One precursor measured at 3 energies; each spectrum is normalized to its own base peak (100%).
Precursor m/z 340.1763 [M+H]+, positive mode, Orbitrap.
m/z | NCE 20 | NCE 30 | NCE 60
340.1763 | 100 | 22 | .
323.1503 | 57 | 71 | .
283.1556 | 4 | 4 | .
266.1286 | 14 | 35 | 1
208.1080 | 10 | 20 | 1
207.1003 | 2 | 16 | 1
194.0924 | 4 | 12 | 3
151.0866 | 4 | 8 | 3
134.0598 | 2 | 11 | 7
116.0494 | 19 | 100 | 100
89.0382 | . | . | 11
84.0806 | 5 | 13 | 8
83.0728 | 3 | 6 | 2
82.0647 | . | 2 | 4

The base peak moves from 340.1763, C18H22N5O2+, at the lowest energy to 116.0494, C8H6N+, at the highest.
FRAGMENTS: 323.1503 C18H19N4O2+, 266.1286 C16H16N3O+, 208.1080 C10H14N3O2+, 207.1003 C10H13N3O2+, 194.0924 C9H12N3O2+, 116.0494 C8H6N+, 89.0382 C7H5+, 84.0806 C5H10N+
FORMULA: C18H21N5O2
CLASS: Benzenoids > Benzene and substituted derivatives > Benzonitriles
SMILES: Cn1c(=O)cc(N2CCCC(N)C2)n(Cc2ccccc2C#N)c1=O
NAME: Alogliptin
